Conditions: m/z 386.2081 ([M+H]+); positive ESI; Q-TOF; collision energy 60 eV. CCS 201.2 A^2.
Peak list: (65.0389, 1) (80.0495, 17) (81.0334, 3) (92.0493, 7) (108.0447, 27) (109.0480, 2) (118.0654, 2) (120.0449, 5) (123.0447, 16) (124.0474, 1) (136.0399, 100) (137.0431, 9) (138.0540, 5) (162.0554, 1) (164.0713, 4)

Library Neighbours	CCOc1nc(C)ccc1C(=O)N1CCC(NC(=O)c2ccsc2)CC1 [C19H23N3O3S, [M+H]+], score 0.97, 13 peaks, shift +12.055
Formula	C21H27N3O4
Precursor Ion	C21H28N3O4+
Fragments	136.0399 C7H6NO2+; 108.0447 C6H6NO+; 80.0495 C5H6N+
Groups	amide, pyridine, piperidine, furan
Name	N-[1-(2-ethoxy-6-methylpyridine-3-carbonyl)piperidin-4-yl]-2,5-dimethylfuran-3-carboxamide
Smiles	CCOc1nc(C)ccc1C(=O)N1CCC(NC(=O)c2cc(C)oc2C)CC1
